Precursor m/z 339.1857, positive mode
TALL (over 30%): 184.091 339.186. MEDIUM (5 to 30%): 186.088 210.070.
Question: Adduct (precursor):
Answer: [M+H]+
Question: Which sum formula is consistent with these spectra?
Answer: C16H26N4O2S
Question: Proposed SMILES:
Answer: COC1CC(NC(=O)N2CCCN(c3nccs3)CC2)C1(C)C
Question: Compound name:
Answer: N-(3-methoxy-2,2-dimethylcyclobutyl)-4-(1,3-thiazol-2-yl)-1,4-diazepane-1-carboxamide
Question: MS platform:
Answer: Bruker timsTOF Pro 2
Question: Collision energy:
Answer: 20 eV
Question: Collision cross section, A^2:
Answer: 176.7
